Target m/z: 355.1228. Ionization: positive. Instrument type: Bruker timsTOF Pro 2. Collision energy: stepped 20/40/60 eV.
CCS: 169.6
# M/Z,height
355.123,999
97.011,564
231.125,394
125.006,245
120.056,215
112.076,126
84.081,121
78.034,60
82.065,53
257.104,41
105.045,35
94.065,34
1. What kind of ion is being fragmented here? [M+H]+
2. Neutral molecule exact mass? 354.1150
3. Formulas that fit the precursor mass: C12H17F3N4O5 (+1.2 ppm), C18H18N4O2S (+1.3 ppm), C16H23N2O3PS (-3.3 ppm), C13H18F4N4OS (+5.0 ppm); 94 CHNOPSFCl formulas within 10 ppm
4. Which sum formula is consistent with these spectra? C18H18N4O2S
5. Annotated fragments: 231.125 C12H15N4O+, 125.006 C6H5OS+, 97.011 C5H5S+
6. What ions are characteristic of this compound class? 84.081 = tetrahydropyridinium (piperidine type)
7. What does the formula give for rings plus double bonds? 12
8. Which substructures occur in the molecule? amide; pyridine; piperidine; thiophene
9. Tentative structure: c1(-c2ccccn2)noc(C2CCN(C(=O)Cc3cccs3)CC2)n1
10. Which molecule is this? 1-{4-[3-(pyridin-2-yl)-1,2,4-oxadiazol-5-yl]piperidin-1-yl}-2-(thiophen-2-yl)ethan-1-one
